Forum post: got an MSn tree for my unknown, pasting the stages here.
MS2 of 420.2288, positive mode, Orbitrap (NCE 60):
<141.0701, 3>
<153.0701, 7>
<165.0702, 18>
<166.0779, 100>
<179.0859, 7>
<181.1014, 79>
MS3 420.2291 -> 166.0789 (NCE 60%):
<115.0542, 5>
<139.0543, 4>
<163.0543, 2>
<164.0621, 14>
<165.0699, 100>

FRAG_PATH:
C25H30N3O3+ -(C12H20N3O3)-> C13H10+
- What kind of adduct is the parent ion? [M+H]+
- what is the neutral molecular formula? C25H29N3O3
- What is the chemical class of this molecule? Benzene and substituted derivatives / Biphenyls and derivatives
- 2D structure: COc1nc(OCc2cccc(-c3ccccc3)c2C)ccc1CNCCNC(C)=O
